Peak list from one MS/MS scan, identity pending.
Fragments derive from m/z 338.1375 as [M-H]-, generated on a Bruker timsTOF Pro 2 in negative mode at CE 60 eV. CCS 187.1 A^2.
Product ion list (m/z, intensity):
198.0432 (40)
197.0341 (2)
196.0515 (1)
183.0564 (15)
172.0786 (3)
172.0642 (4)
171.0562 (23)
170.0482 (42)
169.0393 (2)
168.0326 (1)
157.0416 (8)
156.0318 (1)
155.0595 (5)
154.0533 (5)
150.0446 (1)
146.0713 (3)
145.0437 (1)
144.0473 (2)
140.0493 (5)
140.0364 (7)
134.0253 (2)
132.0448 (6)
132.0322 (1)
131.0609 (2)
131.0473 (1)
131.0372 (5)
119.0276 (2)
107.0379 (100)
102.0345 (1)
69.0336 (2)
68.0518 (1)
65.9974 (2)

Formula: C16H17N7O2
Smiles: COc1ccccc1-n1ncc(C(=O)NC2(c3nnn[nH]3)CC2)c1C
Name: 1-(2-methoxyphenyl)-5-methyl-N-[1-(1H-1,2,3,4-tetrazol-5-yl)cyclopropyl]-1H-pyrazole-4-carboxamide
